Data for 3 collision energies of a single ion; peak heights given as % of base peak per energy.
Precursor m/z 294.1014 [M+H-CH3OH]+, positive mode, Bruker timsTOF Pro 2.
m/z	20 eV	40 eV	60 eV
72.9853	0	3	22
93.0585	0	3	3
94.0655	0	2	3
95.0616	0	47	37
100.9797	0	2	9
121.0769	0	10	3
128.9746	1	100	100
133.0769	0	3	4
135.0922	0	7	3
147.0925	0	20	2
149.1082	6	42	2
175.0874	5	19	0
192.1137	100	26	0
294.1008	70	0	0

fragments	95.0616 C5H7N2+
formula	C13H19N5O3S
smiles	Cc1nc(S(=O)(=O)NC2CCOC2c2cnn(C)c2)cn1C
